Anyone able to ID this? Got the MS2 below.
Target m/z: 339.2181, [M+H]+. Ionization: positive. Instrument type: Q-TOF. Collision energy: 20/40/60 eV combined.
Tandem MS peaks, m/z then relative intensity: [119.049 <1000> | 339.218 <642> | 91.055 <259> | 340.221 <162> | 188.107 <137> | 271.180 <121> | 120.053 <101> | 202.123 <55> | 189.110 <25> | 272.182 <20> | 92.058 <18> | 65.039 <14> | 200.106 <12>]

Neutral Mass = 338.2107
Precursor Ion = C20H27N4O+
Fragments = 271.180 C17H23N2O+, 202.123 C13H16NO+, 188.107 C12H14NO+, 119.049 C8H7O+, 91.055 C7H7+
Diagnostic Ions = 91.055 = benzyl/tropylium
Formula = C20H26N4O
Rdbe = 10
Groups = amide; tertiary amine; benzene ring; piperidine; pyrrolidine; imidazole
Smiles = O=C(c1cccc(CN2CCCC2)c1)N1CCCC(n2ccnc2)C1
